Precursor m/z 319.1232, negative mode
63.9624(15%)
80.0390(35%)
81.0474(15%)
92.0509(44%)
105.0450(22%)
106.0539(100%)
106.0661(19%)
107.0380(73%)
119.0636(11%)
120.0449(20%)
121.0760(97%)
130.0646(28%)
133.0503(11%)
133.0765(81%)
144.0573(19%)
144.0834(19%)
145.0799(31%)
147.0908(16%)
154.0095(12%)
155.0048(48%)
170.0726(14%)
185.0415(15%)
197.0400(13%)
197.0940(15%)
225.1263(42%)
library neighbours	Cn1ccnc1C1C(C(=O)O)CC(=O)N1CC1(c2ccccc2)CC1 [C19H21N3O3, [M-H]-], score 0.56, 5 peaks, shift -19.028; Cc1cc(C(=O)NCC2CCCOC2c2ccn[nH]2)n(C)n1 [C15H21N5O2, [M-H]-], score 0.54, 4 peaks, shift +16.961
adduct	[M-H]-
formula	C15H20N4O2S
fragments	225.1263 C14H15N3-; 133.0765 C8H9N2-; 130.0646 C9H8N-; 121.0760 C7H9N2-; 106.0539 C6H6N2-; 105.0450 C6H5N2-; 92.0509 C6H6N-; 80.0390 C4H4N2-
smiles	CNS(=O)(=O)c1ccc(N2CCCC(c3ccn[nH]3)C2)cc1
instrument	Bruker timsTOF Pro 2
collision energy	60 eV
ccs	168.8
